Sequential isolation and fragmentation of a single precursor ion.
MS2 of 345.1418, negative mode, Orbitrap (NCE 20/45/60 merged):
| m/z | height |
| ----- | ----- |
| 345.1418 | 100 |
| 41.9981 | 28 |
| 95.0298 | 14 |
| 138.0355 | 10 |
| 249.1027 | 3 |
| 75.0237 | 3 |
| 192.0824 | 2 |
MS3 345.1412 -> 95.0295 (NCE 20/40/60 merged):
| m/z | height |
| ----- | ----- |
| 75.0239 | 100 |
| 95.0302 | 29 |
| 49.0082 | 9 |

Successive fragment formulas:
C19H19F2N2O2- -(C13H15FN2O2)-> C6H4F-
Identify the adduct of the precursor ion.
[M-H]-
Chemical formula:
C19H20F2N2O2
Suggested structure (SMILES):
Fc1cccc(C(=O)NCC(C)(C)CNC(=O)c2cccc(F)c2)c1
